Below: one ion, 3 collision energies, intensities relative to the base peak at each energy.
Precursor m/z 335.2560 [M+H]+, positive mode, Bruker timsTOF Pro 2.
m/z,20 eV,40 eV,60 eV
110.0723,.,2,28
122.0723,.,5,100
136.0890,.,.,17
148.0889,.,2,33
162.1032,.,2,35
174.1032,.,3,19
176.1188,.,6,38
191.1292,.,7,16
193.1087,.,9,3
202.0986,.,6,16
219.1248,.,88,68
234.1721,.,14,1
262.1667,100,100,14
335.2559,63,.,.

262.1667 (C13H20N5O+) is most intense at low collision energy but is overtaken by 122.0723 (C6H8N3+) at high collision energy.
{"fragments": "262.1667 C13H20N5O+; 234.1721 C12H20N5+; 219.1248 C11H15N4O+; 202.0986 C11H12N3O+; 191.1292 C10H15N4+; 176.1188 C10H14N3+; 174.1032 C10H12N3+; 162.1032 C9H12N3+", "formula": "C17H30N6O", "name": "N,N-diethyl-3-[5-(piperazin-1-yl)-1H-pyrazol-3-yl]piperidine-1-carboxamide", "smiles": "CCN(CC)C(=O)N1CCCC(c2cc(N3CCNCC3)[nH]n2)C1"}
